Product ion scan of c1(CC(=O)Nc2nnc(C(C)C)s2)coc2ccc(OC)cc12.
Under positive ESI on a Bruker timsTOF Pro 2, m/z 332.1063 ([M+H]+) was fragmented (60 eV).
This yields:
118.0421 67
127.9922 29
144.0599 44
146.0370 60
154.0076 36
155.0153 44
161.0605 100
170.0388 69
Ion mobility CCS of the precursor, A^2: 180.1
